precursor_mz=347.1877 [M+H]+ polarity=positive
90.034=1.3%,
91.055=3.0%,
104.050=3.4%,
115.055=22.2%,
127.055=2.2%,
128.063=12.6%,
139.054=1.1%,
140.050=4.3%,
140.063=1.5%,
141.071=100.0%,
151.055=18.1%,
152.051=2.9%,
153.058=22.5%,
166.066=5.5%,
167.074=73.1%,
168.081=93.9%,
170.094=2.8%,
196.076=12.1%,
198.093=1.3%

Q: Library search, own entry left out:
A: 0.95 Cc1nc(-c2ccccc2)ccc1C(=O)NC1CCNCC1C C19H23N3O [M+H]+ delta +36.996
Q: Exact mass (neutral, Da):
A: 346.1794
Q: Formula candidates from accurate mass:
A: C21H22N4O (+3.1 ppm), C17H27FO6 (+3.6 ppm), C12H25F3N4O4 (-6.8 ppm), C14H19FN10 (+7.5 ppm), C18H28F2O2S (+7.6 ppm); 43 CHNOPSFCl formulas within 10 ppm
Q: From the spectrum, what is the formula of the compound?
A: C21H22N4O
Q: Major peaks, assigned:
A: 196.076 C13H10NO+, 168.081 C12H10N+, 167.074 C12H9N+, 153.058 C11H7N+, 151.055 C12H7+
Q: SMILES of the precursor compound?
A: Cc1nc(-c2ccccc2)ccc1C(=O)N1CCCC(n2cccn2)C1
Q: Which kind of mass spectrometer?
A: Bruker timsTOF Pro 2
Q: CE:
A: 60 eV
Q: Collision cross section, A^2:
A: 184.2
